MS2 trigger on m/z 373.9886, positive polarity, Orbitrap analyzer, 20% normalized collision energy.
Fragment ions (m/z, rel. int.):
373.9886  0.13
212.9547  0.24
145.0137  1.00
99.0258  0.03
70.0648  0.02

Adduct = [M+H-H2O]+
Formula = C14H18BrNO3S2
Smiles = COc1ccc(Br)c(C(=O)NCC2(O)CSCCSC2)c1
